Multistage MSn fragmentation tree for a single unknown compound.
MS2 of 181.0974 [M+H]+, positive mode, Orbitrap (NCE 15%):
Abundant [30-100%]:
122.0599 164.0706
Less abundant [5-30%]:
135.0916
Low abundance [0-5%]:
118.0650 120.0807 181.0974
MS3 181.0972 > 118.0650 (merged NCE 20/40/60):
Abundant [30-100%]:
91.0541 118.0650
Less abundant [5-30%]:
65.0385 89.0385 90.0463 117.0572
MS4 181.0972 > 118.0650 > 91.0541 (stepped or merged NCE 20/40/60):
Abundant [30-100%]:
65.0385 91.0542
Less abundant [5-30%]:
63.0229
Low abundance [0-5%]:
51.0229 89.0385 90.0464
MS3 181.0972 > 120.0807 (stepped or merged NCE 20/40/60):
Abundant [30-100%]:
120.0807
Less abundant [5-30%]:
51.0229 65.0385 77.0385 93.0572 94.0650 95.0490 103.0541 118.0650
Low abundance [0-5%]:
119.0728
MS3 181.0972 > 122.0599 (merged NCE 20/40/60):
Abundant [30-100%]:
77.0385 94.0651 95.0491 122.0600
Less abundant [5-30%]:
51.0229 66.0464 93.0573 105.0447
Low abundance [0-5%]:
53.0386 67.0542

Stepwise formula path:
C9H13N2O2+ -(CH5NO2)-> C8H8N+ -(CHN)-> C7H7+
C9H13N2O2+ -(CH3NO2)-> C8H10N+
C9H13N2O2+ -(C2H5NO)-> C7H8NO+
1. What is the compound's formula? C9H12N2O2
2. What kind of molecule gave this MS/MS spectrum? Amino acids, peptides, and analogues
3. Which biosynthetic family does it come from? Amino acids and Peptides / Small peptides
4. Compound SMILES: Nc1ccc(CC(N)C(=O)O)cc1
5. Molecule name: 4-Amino-L-Phenylalanine
